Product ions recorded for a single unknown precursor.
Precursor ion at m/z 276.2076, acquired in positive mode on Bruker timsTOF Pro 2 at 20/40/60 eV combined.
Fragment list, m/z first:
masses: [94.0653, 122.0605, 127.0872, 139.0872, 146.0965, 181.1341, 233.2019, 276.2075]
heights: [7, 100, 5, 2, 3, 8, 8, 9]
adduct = [M+H]+
fragments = 181.1341 C10H17N2O+, 127.0872 C6H11N2O+, 122.0605 C7H8NO+, 94.0653 C6H8N+
formula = C16H25N3O
rdbe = 6
smiles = Cc1ccc(C(=O)N2CCC(NCC3CC3)CC2)n1C
name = N-(cyclopropylmethyl)-1-(1,5-dimethyl-1H-pyrrole-2-carbonyl)piperidin-4-amine
